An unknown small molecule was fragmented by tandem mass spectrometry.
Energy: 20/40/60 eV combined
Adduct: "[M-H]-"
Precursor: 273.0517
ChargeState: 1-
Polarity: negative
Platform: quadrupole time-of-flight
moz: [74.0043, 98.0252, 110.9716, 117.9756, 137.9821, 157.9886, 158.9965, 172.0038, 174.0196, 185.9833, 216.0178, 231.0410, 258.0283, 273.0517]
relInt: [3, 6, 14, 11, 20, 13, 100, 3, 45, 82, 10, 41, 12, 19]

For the [M-H]- case the neutral comes to 273.0517 + 1.0073 = 274.0590 Da.
Candidates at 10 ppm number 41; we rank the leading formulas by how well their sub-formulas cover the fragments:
C11H12F2N2O2S +0.8 ppm, 92%
C6H13ClF2N6S +3.9 ppm, 65%
C13H10N2O5 0.0 ppm, 60%
C8H11ClN6O3 +3.1 ppm, 57%
The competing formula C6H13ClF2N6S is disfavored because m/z 174.0196, explained by C11H12F2N2O2S as C7H6F2NS-, is not a subformula ion of it.
Of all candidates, C11H12F2N2O2S explains the product ions best (+0.8 ppm, RDBE 6).
Annotated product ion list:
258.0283 C10H8F2N2O2S-, loss of a methyl radical (CH3)
231.0410 C9H9F2N2OS-, loss of ketene (C2H2O)
216.0178 C8H6F2N2OS-, loss of C3H5O
185.9833 C7H2F2NOS-, loss of C4H9NO
174.0196 C7H6F2NS-, loss of C4H5NO2
158.9965 C6H3F2NS-, loss of C5H8NO2
157.9886 C6H2F2NS-, loss of C5H9NO2
137.9821 C6HFNS-, loss of C5H10FNO2
98.0252 C4H4NO2-, loss of C7H7F2NS
Structural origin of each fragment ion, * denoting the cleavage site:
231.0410 *NCC(=O)Nc1cc(F)c(SC)c(F)c1
216.0178 *NCC(=O)Nc1cc(F)c(S*)c(F)c1
185.9833 *Sc1c(F)cc(NC(*)=O)cc1F
174.0196 *Nc1cc(F)c(SC)c(F)c1
Correct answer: CSc1c(F)cc(NC(=O)CNC(C)=O)cc1F with formula C11H12F2N2O2S
